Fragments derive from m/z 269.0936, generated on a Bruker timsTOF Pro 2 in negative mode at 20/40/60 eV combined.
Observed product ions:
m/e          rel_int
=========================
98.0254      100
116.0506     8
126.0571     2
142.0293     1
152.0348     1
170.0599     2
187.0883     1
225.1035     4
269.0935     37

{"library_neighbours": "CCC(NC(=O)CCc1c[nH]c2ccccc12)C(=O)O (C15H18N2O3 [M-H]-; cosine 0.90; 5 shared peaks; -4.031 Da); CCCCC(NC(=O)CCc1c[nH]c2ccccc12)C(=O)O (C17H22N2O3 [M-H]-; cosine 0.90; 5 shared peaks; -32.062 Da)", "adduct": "[M-H]-", "neutral_mass": "270.1004", "formula": "C15H14N2O3", "fragments": "225.1035 C14H13N2O-; 116.0506 C8H6N-; 98.0254 C4H4NO2-", "smiles": "C#Cc1cccc(NC(=O)C(C)N2C(=O)CCC2=O)c1"}
